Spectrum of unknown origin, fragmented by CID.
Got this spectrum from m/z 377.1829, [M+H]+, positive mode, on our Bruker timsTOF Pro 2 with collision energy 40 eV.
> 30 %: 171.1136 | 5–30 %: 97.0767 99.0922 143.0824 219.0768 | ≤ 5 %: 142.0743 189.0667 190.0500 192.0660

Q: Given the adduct [M+H]+, what is the neutral mass? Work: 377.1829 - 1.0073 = 376.1756 Da.
Tolerance 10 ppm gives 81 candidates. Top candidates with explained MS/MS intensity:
C11H24N10O3S +0.7 ppm, 98%
C18H24N4O5 +2.5 ppm, 100%
C16H26F2N4O2S +3.1 ppm, 97%
C16H21FN8O2 -4.1 ppm, 100%
C18H24F4N2O2 -4.7 ppm, 97%
Equal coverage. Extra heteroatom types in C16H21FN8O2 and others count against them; C18H24N4O5 stands (+2.5 ppm, RDBE 9).
So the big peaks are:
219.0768 C11H11N2O3+, loss of C7H14N2O2
189.0667 C10H9N2O2+, loss of C8H16N2O3
171.1136 C8H15N2O2+, loss of C10H10N2O3
143.0824 C6H11N2O2+, loss of C12H14N2O3
142.0743 C6H10N2O2+, loss of C12H15N2O3
99.0922 C5H11N2+, loss of C13H14N2O5
97.0767 C5H9N2+, loss of C13H16N2O5
Likely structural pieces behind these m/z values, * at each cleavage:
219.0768 *Cc1nc2cc(OC)c(OC)cc2c(=O)[nH]1
171.1136 *CN1CCN(C(=O)OCC)CC1
99.0922 *CN1CCN(*)CC1
97.0767 *CN1CCN(*)CC1
This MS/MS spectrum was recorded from C(c1nc2cc(OC)c(OC)cc2c(=O)[nH]1)N1CCN(C(=O)OCC)CC1, which has the formula C18H24N4O5.
